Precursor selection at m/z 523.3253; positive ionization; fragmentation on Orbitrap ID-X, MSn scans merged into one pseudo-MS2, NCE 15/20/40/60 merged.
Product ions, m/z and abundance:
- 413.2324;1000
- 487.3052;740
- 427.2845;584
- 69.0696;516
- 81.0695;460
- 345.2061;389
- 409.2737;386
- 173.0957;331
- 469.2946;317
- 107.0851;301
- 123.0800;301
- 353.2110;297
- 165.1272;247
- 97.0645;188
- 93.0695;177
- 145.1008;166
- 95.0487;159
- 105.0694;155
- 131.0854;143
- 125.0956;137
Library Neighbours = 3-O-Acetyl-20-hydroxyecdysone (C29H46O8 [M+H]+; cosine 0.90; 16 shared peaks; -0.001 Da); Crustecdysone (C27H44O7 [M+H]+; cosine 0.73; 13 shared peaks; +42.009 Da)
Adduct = [M+H]+
Formula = C29H46O8
Precursor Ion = C29H47O8+
Class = Steroids and steroid derivatives
Np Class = Terpenoids > Steroids > Ecdysteroids
Smiles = CC(=O)OC1CC2(C)C(CC1O)C(=O)C=C1C2CCC2(C)C(C(C)(O)C(O)CCC(C)(C)O)CCC12O
Name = 2-O-Acetyl-20-hydroxyecdysone
Reported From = Rhaponticum carthamoides
